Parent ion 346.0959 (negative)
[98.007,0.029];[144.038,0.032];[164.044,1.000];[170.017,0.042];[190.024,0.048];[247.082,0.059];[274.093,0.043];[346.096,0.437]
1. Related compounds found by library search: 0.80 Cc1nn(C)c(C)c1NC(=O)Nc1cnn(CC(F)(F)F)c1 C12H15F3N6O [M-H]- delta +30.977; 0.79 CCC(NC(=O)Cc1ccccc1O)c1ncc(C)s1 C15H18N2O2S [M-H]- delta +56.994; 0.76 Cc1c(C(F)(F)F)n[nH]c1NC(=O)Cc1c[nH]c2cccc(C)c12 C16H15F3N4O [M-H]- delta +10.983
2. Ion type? [M-H]-
3. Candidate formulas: C13H16F3N5OS (+1.2 ppm), C11H20ClF2N3O5 (-8.0 ppm), C15H15ClFN7 (-8.6 ppm), C10H12F3N9O2 (-9.9 ppm); 79 CHNOPSFCl formulas within 10 ppm
4. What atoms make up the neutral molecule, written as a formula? C13H16F3N5OS
5. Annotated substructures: urea; pyrazole; thiazole; trifluoromethyl
6. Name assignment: 3-[2-(5-methyl-1,3-thiazol-2-yl)propan-2-yl]-1-[1-(2,2,2-trifluoroethyl)-1H-pyrazol-4-yl]urea
7. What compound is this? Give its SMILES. Cc1cnc(C(C)(C)NC(=O)Nc2cnn(CC(F)(F)F)c2)s1
8. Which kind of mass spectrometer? Bruker timsTOF Pro 2
9. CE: 20 eV
10. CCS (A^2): 182.1
